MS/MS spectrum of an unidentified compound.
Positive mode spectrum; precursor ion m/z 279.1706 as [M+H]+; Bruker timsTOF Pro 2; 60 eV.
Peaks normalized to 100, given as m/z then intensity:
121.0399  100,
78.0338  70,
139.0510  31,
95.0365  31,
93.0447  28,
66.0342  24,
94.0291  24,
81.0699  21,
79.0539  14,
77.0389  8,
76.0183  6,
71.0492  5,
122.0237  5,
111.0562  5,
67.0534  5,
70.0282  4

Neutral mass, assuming [M+H]+: 279.1706 - 1.0073 = 278.1633 Da.
For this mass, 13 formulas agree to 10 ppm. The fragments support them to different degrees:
C15H22N2O3 +1.0 ppm, 99%
C9H23N6O2P +4.7 ppm, 21%
C8H19FN8O2 +6.6 ppm, 28%
C13H19FN6 -7.9 ppm, 88%
C13H21F3N2O +9.8 ppm, 28%
Discriminating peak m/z 139.0510: C15H22N2O3 explains as C6H7N2O2+; C13H19FN6 has no candidate.
Formula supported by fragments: C15H22N2O3, +1.0 ppm, RDBE 6.
Observed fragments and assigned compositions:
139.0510 C6H7N2O2+, loss of C9H16O
121.0399 C6H5N2O+, loss of C9H18O2
95.0365 C5H5NO+, loss of C10H18NO2
94.0291 C5H4NO+, loss of C10H19NO2
93.0447 C5H5N2+, loss of C10H18O3
78.0338 C5H4N+, loss of C10H19NO3
66.0342 C4H4N+, loss of C11H19NO3
It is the C15H22N2O3 compound drawn as CC(C)CC1OCCCC1NC(=O)c1cc[nH]c(=O)c1.
